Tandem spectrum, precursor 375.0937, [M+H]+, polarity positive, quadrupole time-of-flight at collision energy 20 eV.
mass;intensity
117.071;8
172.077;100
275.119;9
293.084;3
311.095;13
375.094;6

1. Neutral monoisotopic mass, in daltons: 374.0856
2. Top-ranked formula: C19H19ClN2O2S
3. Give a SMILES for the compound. Cc1ccc(-c2cnc(CNc3cc(CS(C)=O)ccc3Cl)o2)cc1
